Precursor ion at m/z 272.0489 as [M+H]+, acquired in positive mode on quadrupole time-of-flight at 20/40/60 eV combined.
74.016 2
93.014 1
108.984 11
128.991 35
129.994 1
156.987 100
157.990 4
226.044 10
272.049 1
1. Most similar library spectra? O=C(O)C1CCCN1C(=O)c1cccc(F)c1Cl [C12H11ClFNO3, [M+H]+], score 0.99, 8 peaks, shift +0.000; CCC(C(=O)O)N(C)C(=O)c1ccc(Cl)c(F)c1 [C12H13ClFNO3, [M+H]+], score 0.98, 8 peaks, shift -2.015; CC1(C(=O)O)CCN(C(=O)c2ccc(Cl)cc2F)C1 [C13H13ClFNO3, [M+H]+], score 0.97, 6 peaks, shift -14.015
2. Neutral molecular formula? C12H11ClFNO3
3. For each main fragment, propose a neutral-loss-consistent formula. 226.044 C11H10ClFNO+; 156.987 C7H3ClFO+; 128.991 C6H3ClF+; 108.984 C6H2Cl+
4. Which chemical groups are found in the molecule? carboxylic acid; amide; benzene ring; pyrrolidine; aryl fluoride; aryl chloride
5. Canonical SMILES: O=C(O)C1CCCN1C(=O)c1ccc(F)cc1Cl
